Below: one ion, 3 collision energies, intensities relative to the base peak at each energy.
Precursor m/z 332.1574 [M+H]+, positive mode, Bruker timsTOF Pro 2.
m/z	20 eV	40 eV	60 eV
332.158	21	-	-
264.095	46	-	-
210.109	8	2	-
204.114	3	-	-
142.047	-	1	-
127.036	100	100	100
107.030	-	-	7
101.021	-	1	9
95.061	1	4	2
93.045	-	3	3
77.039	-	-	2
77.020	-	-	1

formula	C18H19F2N3O
smiles	c1(C)cnc(C(=O)N(Cc2c(F)cccc2F)C2CCCC2)cn1
name	N-cyclopentyl-N-[(2,6-difluorophenyl)methyl]-5-methylpyrazine-2-carboxamide
